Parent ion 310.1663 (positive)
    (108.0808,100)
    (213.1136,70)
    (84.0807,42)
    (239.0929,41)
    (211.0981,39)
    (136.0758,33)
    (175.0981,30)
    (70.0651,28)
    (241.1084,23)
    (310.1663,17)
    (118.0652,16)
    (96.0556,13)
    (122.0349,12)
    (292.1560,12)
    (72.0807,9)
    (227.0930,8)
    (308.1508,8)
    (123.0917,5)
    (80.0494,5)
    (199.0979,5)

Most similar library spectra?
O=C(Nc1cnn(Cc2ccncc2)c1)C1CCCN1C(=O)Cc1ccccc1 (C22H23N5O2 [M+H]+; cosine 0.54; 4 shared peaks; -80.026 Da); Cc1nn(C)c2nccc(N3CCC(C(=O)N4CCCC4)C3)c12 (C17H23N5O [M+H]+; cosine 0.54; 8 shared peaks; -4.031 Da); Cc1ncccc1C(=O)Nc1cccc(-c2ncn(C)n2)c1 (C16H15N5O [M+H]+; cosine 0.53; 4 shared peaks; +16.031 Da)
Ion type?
[M+H]+
Enter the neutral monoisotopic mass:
309.1590
Formulas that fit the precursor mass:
C17H19N5O (+0.2 ppm), C9H20F5N5O (+0.7 ppm), C9H21ClFN9 (-0.7 ppm), C12H19F4N5 (+4.4 ppm), C16H23NO5 (+4.5 ppm); 10 CHNOPSFCl formulas within 5 ppm
So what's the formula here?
C17H19N5O
Annotated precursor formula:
C17H20N5O+
Formula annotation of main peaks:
292.1560 C17H18N5+, 241.1084 C13H13N4O+, 239.0929 C13H11N4O+, 213.1136 C12H13N4+, 211.0981 C12H11N4+, 84.0807 C5H10N+, 72.0807 C4H10N+, 70.0651 C4H8N+
Functional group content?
tertiary amine; benzene ring; pyrrolidine; pyrimidine
What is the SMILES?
Cc1cccc(-c2nc3nc(CN4CCCC4)cc(=O)n3[nH]2)c1
Structure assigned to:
2-(3-METHYLPHENYL)-5-[(PYRROLIDIN-1-YL)METHYL]-4H,7H-[1,2,4]TRIAZOLO[1,5-A]PYRIMIDIN-7-ONE
Which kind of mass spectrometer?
Orbitrap ID-X
Which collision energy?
NCE 45%
